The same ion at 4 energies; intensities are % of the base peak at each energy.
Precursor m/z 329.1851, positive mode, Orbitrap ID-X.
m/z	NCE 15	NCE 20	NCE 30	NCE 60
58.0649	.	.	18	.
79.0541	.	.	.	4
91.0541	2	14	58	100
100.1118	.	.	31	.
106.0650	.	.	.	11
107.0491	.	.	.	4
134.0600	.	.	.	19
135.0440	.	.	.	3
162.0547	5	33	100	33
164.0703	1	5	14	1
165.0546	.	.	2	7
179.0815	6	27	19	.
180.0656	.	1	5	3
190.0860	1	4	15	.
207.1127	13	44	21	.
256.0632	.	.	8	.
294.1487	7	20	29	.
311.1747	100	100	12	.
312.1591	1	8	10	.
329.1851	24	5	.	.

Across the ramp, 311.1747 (C19H23N2O2+) is the base peak at the low end and 91.0541 (C7H7+) at the high end.
1. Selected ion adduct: [M+H]+
2. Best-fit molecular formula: C19H24N2O3
3. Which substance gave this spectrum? labetalol
4. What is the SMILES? CC(CCc1ccccc1)NCC(O)c1ccc(O)c(C(N)=O)c1
